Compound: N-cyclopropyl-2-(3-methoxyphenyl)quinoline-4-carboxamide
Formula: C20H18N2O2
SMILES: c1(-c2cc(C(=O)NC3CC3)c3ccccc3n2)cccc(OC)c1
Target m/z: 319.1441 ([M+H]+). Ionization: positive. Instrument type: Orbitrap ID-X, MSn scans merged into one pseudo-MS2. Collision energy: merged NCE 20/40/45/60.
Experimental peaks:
91.054 [5] C7H7+; 190.065 [4] C14H8N+; 191.073 [22] C14H9N+; 192.081 [13] C14H10N+
203.073 [3] C15H9N+; 204.081 [18] C15H10N+; 206.096 [5] C15H12N+; 220.076 [10] C15H10NO+
221.120 [21]; 234.091 [6] C16H12NO+; 235.099 [46] C16H13NO+; 236.107 [4] C16H14NO+
248.107 [6]; 248.131 [12] C17H16N2+; 249.115 [17]; 262.122 [4]
264.138 [66]; 276.126 [7] C18H16N2O+; 291.149 [47] C19H19N2O+; 319.144 [100] C20H19N2O2+
